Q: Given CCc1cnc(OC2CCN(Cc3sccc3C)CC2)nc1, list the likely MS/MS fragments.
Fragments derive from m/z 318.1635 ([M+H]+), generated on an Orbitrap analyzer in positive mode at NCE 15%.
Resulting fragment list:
82.0649   5
84.0807   2
111.0261   100
125.0707   3
194.0995   72
235.0899   98
318.1633   40
